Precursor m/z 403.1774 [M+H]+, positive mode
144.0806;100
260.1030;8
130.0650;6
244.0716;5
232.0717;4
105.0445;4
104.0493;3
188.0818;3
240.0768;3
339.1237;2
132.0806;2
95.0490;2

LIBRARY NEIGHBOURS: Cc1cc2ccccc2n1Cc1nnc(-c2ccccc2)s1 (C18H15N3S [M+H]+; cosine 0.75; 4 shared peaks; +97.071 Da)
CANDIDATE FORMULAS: C12H24F6N4O4 (-0.1 ppm), C19H31Cl2F3O (-0.7 ppm), C17H36Cl2N2S2 (+1.1 ppm), C12H25ClF2N8O3 (-1.2 ppm), C23H22N4O3 (+2.3 ppm); 62 CHNOPSFCl formulas within 5 ppm
FORMULA: C23H22N4O3
PRECURSOR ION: C23H23N4O3+
FRAGMENTS: 260.1030 C13H14N3O3+; 144.0806 C10H10N+; 130.0650 C9H8N+
SMILES: CCOC(=O)c1nn(-c2ccccc2)c(=O)cc1NCCc1c[nH]c2ccccc12
INSTRUMENT: Orbitrap ID-X
COLLISION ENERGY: 45% (normalized)
